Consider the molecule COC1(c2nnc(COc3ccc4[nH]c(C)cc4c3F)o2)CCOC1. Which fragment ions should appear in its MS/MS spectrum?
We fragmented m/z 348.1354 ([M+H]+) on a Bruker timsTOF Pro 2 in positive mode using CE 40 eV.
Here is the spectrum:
strong (>30%): 165.059 164.051 178.067 97.029
medium (5-30%): 173.052 204.071 136.056 124.063 152.058 203.062 150.072 148.057 175.067 162.072 177.059
weak (<5%): 142.066 170.061 101.060
